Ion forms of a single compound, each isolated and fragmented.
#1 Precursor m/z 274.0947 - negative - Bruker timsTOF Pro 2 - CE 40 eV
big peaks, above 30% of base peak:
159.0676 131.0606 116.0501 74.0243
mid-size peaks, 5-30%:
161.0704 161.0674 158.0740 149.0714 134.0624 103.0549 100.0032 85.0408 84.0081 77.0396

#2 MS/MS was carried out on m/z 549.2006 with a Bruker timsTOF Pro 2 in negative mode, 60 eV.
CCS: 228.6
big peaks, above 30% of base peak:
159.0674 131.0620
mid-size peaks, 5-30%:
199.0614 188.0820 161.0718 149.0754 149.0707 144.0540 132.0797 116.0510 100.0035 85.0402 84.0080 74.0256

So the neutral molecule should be 275.1020 from 274.0947 as [M-H]-; 275.1039 from 549.2006 as [2M-H]-.
Formula: C12H13N5O3. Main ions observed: from the [M-H]- precursor, 159.0676 C8H7N4-; 158.0740 C9H8N3-; 100.0032 C3H2NO3-; 84.0081 C3H2NO2-; 74.0243 C2H4NO2-. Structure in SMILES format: Cc1ccccc1-c1nnn(CC(=O)NCC(=O)O)n1. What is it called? 2-{2-[5-(2-methylphenyl)-2H-1,2,3,4-tetrazol-2-yl]acetamido}acetic acid.
